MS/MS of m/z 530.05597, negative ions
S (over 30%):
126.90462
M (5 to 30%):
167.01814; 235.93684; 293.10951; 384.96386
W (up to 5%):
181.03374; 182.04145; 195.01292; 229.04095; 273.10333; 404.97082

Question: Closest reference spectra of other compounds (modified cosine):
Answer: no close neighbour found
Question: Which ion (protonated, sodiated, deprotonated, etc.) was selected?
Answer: [M-H]-
Question: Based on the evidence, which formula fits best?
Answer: C21H21F3IN3O2
Question: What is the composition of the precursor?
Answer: C21H20F3IN3O2-
Question: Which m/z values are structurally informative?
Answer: 126.90462 = iodide
Question: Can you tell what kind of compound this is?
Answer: Benzoic acids and derivatives
Question: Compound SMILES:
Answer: C1(O)(C2CCCCN2)CN(C(=O)c2ccc(F)c(F)c2Nc2ccc(I)cc2F)C1
Question: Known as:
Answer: Cobimetinib
Question: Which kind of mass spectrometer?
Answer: Orbitrap ID-X, MSn scans merged into one pseudo-MS2
Question: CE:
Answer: merged NCE 20/30/40/60
